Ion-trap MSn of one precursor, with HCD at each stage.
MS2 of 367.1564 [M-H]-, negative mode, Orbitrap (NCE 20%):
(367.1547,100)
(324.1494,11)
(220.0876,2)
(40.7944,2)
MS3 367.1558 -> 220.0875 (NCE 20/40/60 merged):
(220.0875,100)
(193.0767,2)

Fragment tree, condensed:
C23H19N4O- -(C9H9NO)-> C14H10N3-
Formula: C23H20N4O
Smiles: c1cc(-c2ccc3c(Nc4ccc(C)c(C)c4)c(C(N)=O)cnc3c2)ccn1
Name: cFMS Receptor Inhibitor II
